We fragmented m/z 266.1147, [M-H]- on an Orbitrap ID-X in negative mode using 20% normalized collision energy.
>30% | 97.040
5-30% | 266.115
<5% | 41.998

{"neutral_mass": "267.1219", "formula": "C12H17N3O4", "precursor_ion": "C12H16N3O4-", "fragments": "97.040 C4H5N2O-; 41.998 CNO-", "diagnostic_ions": "41.998 = cyanate", "smiles": "Cc1cc(NC(=O)NCC2CC3COCC3O2)on1"}
